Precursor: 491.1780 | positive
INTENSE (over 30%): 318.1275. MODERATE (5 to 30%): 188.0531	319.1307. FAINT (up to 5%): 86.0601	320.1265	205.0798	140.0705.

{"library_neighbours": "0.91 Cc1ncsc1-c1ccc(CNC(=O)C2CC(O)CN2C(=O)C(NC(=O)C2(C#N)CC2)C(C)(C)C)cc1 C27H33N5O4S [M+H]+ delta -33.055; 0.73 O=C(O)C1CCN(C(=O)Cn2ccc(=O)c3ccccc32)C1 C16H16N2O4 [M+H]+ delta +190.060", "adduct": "[M+H]+", "formula": "C23H30N4O4S2", "precursor_ion": "C23H31N4O4S2+", "smiles": "CC(=O)NC(C(=O)N1CC(O)CC1C(=O)NCc1ccc(-c2scnc2C)cc1)C(C)(C)S", "instrument": "Orbitrap ID-X", "collision_energy": "20% (normalized)"}
